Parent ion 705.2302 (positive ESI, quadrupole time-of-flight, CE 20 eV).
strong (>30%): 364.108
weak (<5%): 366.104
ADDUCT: [2M+Na]+
FORMULA: C18H19N3O2S
